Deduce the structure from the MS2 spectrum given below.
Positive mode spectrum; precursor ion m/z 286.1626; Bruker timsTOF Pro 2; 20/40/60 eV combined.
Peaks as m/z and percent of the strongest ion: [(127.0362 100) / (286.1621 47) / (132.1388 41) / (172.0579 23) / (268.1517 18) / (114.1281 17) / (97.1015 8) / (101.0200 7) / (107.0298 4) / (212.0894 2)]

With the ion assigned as [M+H]+, the free molecule has mass 286.1626 - 1.0073 = 285.1553.
Within 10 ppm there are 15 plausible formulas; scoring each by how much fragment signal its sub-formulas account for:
C10H19N7O3 +1.4 ppm, 41%
C15H21F2NO2 +4.5 ppm, 100%
C9H23N3O7 +6.0 ppm, 35%
C18H20FNO +8.5 ppm, 32%
Formula C15H21F2NO2 matches the most product ion signal (+4.5 ppm, 5 rings plus double bonds).
Breaking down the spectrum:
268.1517 C15H20F2NO+, loss of water (H2O)
172.0579 C8H8F2NO+, loss of C7H14O
132.1388 C7H18NO+, loss of C8H4F2O
127.0362 C7H5F2+, loss of C8H17NO2
114.1281 C7H16N+, loss of C8H6F2O2
97.1015 C7H13+, loss of C8H9F2NO2
Final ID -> CC(C)(C)CC(CO)NC(=O)Cc1ccc(F)c(F)c1 | C15H21F2NO2
